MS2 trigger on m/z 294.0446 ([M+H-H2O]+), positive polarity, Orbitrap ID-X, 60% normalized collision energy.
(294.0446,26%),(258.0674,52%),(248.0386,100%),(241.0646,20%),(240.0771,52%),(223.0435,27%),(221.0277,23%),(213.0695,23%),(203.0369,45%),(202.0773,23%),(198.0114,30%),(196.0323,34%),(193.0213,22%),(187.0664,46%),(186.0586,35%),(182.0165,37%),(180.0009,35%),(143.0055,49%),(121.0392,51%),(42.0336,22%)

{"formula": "C15H15Cl2NO2", "fragments": "258.0674 C15H13ClNO+", "smiles": "CC1CCC2C(=O)N(c3ccc(Cl)c(Cl)c3)C(=O)C2C1"}
